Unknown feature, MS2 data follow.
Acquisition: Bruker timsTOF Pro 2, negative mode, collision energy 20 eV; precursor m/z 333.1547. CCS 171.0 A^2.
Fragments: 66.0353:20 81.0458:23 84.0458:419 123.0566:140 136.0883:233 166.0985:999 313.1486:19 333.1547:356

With [M-H]- as the ion type, we get M = 333.1547 + 1.0073 = 334.1620.
Formula: C14H21F3N4O2, +0.9 ppm, RDBE 5 (one of 38 candidates at 10 ppm).
Product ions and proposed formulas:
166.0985 C8H12N3O-, loss of C6H8F3NO
136.0883 C7H10N3-, loss of C7H10F3NO2
123.0566 C6H7N2O-, loss of C8H13F3N2O
84.0458 C4H6NO-, loss of C10H14F3N3O
The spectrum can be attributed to 2-(1-methyl-1H-pyrazol-5-yl)-N-[(2S)-1,1,1-trifluoro-3-methylbutan-2-yl]morpholine-4-carboxamide, C14H21F3N4O2, CC(C)C(NC(=O)N1CCOC(c2ccnn2C)C1)C(F)(F)F.
